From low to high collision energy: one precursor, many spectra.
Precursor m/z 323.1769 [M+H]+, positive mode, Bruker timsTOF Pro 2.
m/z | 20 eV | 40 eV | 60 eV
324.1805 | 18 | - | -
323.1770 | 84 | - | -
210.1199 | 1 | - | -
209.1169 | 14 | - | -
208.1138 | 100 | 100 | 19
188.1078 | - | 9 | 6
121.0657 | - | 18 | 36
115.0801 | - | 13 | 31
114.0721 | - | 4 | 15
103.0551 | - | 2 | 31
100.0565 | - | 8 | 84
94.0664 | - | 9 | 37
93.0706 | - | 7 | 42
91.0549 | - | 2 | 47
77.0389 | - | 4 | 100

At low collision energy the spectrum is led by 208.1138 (C12H15FNO+); at high energy, 77.0389 (C6H5+) takes over.
{"fragments": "208.1138 C12H15FNO+; 115.0801 C6H10FN+; 114.0721 C6H9FN+; 103.0551 C5H8FO+; 100.0565 C5H7FN+; 77.0389 C6H5+", "formula": "C17H23FN2O3", "smiles": "O=C(C1CC(F)CN1CCOc1ccccc1)N1CCOCC1"}
